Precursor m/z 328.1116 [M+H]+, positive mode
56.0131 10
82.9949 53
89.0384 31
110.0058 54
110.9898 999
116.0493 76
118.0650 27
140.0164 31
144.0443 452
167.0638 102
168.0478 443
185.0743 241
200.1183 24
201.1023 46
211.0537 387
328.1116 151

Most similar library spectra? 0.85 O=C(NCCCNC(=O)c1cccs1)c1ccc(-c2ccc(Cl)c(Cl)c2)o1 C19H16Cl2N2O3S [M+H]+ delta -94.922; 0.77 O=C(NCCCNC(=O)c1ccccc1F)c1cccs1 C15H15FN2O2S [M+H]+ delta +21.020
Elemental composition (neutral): C17H17N3O2S
Which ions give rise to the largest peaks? 211.0537 C9H11N2O2S+; 185.0743 C8H13N2OS+; 168.0478 C8H10NOS+; 167.0638 C8H11N2S+; 144.0443 C9H6NO+; 116.0493 C8H6N+; 110.9898 C5H3OS+; 110.0058 C5H4NS+
Class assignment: Indolecarboxylic acids and derivatives
Annotation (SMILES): O=C(NCCCNC(=O)c1cccs1)c1cc2ccccc2[nH]1
Record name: N-{3-[(thiophen-2-ylcarbonyl)amino]propyl}-1H-indole-2-carboxamide
Instrument: Orbitrap ID-X, MSn scans merged into one pseudo-MS2
Which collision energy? stepped or merged NCE 15/20/40/60
